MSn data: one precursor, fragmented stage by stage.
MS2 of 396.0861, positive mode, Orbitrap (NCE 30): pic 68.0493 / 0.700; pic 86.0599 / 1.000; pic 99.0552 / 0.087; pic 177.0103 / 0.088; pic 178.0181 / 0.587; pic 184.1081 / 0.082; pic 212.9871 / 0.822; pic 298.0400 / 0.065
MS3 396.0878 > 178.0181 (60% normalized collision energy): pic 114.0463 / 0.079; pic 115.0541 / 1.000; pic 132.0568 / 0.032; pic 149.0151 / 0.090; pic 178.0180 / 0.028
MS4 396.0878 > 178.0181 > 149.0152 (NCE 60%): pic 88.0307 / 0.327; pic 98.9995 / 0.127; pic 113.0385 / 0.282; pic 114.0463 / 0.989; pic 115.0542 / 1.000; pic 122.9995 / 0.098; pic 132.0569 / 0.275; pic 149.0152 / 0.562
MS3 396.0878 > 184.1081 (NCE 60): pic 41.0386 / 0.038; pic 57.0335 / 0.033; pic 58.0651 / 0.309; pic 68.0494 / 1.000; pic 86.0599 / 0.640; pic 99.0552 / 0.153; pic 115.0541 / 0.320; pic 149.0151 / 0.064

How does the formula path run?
C18H20Cl2N3O3+ -(C10H6Cl2O)-> C8H14N3O2+
adduct: [M+H]+
formula: C18H19Cl2N3O3
smiles: CCc1nnc(C2CC(O)CN2C(=O)C2CC2c2ccc(Cl)cc2Cl)o1
name: (3R,5R)-1-[2-(2,4-dichlorophenyl)cyclopropanecarbonyl]-5-(5-ethyl-1,3,4-oxadiazol-2-yl)pyrrolidin-3-ol
